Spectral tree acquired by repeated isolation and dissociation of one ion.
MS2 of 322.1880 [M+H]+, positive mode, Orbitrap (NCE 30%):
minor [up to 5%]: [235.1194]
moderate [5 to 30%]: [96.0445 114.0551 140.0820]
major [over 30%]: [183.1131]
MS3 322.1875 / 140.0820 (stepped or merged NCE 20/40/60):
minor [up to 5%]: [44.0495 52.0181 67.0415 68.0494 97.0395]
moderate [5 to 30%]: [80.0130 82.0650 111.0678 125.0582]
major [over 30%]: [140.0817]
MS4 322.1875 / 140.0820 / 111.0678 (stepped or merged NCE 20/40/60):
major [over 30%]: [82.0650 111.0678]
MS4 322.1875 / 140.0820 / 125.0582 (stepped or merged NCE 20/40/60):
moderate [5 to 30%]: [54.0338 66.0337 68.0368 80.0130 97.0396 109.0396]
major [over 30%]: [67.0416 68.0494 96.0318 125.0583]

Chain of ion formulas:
C15H24N5O3+, minus C9H14N2O2 gives C6H10N3O+, minus HN2 gives C6H9NO+
C15H24N5O3+, minus C9H14N2O2 gives C6H10N3O+, minus CH3 gives C5H7N3O+
FORMULA	C15H23N5O3
SMILES	CN(C)c1ccc(OC2CCN(C(=O)N3CCOCC3)C2)nn1
